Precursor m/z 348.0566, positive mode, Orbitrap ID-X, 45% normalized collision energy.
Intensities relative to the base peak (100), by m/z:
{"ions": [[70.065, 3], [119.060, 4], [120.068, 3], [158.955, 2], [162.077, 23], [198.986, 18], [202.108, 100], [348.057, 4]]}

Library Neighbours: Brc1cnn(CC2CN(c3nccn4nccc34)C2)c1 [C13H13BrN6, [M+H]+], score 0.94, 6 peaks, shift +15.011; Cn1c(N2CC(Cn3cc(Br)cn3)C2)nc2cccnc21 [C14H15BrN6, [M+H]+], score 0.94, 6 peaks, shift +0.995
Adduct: [M+H]+
Neutral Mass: 347.0494
Formula: C13H14BrN7
Rdbe: 10
Smiles: Cn1ncc2c(N3CC(Cn4cc(Br)cn4)C3)ncnc21
Name: 4-bromo-1-[(1-{1-methyl-1H-pyrazolo[3,4-d]pyrimidin-4-yl}azetidin-3-yl)methyl]-1H-pyrazole
